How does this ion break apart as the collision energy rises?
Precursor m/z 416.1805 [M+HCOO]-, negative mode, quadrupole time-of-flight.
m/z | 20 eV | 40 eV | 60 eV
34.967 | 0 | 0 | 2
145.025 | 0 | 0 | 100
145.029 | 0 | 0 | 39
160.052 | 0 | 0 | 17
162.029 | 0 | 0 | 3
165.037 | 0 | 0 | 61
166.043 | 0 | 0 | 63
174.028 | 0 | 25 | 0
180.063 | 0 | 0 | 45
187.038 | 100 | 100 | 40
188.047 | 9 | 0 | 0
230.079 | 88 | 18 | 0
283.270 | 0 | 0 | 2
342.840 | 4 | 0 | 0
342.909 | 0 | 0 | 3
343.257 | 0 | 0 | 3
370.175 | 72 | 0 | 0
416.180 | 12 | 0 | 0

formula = C18H24F3N3O2
smiles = N1(C(=O)NCC2CCCNC2)CCOC(c2ccc(C(F)(F)F)cc2)C1
name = N-[(piperidin-3-yl)methyl]-2-[4-(trifluoromethyl)phenyl]morpholine-4-carboxamide
